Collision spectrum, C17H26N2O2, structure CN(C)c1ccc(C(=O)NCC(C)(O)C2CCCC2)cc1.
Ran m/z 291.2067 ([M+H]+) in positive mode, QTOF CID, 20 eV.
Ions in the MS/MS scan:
30-100%: 148.0765 [C9H10NO+],273.1967 [C17H25N2O+],291.2071 [C17H27N2O2+]
5-30%: 165.1030 [C9H13N2O+]
CCS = 174.4
